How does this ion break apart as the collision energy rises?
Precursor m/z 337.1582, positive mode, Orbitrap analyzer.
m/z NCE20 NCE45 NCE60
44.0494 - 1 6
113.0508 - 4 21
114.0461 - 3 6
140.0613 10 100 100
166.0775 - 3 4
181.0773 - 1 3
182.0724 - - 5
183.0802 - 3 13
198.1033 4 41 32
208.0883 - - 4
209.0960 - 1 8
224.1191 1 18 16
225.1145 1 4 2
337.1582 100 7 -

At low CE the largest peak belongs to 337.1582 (C15H19F2N6O+); by high CE, 140.0613 (C6H7FN3+) is largest.
{"adduct": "[M+H]+", "fragments": "224.1191 C11H15FN3O+; 198.1033 C9H13FN3O+; 140.0613 C6H7FN3+; 113.0508 C5H6FN2+", "formula": "C15H18F2N6O", "smiles": "CC(C)c1nc(N2CCN(c3ncncc3F)CC2)[nH]c(=O)c1F"}
